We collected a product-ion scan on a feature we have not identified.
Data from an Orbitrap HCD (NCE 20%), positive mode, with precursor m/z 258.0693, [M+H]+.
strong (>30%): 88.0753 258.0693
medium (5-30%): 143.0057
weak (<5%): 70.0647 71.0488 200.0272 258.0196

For [M+H]+ the neutral molecule weighs 258.0693 - 1.0073 = 257.0620.
Formula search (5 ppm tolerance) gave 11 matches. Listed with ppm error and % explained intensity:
C12H13ClFNO2 +0.5 ppm, 100%
C13H11N3OS -1.0 ppm, 84%
C11H13FNO3P +1.2 ppm, 100%
C10H9F2N3O3 +3.2 ppm, 100%
On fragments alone C12H13ClFNO2 and C10H9F2N3O3 are a draw. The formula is C12H13ClFNO2 (+0.5 ppm, RDBE 6).
Which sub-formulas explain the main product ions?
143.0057 C7H5ClF+, loss of C5H9NO2
88.0753 C4H10NO+, loss of C8H4ClFO
70.0647 C4H8N+, loss of C8H6ClFO2
For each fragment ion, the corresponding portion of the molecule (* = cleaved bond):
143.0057 *Cc1c(F)cccc1Cl
88.0753 *N1CC(CO)C1
70.0647 *CC1CN(*)C1
Final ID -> O=C(Cc1c(F)cccc1Cl)N1CC(CO)C1 | C12H13ClFNO2
